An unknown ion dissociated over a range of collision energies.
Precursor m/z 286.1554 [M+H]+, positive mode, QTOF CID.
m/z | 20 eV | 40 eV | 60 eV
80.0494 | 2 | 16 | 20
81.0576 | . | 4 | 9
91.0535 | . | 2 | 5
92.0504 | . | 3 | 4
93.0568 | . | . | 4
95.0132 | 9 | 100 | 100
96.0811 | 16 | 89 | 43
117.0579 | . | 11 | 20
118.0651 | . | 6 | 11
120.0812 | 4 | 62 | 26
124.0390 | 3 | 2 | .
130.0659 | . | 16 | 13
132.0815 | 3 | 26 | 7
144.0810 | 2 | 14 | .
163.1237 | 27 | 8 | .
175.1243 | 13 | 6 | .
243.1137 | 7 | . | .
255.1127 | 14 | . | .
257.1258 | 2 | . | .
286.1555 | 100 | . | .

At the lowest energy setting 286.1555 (C16H20N3O2+) is the base peak; at the highest, 95.0132 (C5H3O2+) is.
Fragment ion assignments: 255.1127 C15H15N2O2+, 175.1243 C11H15N2+, 163.1237 C10H15N2+, 144.0810 C10H10N+, 132.0815 C9H10N+, 130.0659 C9H8N+, 120.0812 C8H10N+, 118.0651 C8H8N+
Q: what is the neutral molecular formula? C16H19N3O2
Proposed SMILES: CN1CCC(CNC(=O)c2ccco2)C1c1cccnc1
